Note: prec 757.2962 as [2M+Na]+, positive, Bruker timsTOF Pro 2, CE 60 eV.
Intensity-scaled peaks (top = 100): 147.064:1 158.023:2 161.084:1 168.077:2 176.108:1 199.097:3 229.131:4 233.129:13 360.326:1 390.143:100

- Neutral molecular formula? C20H21N3O4
- Top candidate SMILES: Cc1cc(C)c(NC(=O)CN(C)C(=O)c2cc(-c3ccco3)on2)c(C)c1
